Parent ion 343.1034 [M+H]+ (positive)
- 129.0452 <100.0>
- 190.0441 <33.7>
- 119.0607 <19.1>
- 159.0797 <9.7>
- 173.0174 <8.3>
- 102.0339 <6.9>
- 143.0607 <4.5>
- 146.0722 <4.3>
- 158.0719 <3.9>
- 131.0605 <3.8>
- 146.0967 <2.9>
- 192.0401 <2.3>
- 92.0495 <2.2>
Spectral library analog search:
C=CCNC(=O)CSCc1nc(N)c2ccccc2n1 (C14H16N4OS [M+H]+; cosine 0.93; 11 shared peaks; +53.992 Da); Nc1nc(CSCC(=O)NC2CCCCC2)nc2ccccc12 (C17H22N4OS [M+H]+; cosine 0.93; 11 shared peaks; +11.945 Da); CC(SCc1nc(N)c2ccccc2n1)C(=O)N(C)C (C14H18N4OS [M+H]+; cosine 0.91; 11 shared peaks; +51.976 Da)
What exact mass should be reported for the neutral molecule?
342.0951
Candidate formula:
C17H15FN4OS
Structural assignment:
Nc1nc(CSCC(=O)Nc2cccc(F)c2)nc2ccccc12
MS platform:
Bruker timsTOF Pro 2
Collision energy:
60 eV
Collision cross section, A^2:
179.1
